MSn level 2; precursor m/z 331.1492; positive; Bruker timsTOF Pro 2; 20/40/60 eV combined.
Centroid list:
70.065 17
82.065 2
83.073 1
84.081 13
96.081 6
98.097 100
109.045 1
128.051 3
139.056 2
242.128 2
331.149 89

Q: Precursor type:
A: [M+H]+
Q: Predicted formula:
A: C15H23FN2O3S
Q: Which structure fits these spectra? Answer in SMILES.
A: COc1ccc(S(=O)(=O)N(C)C2CCCN(C)C2)c(C)c1F
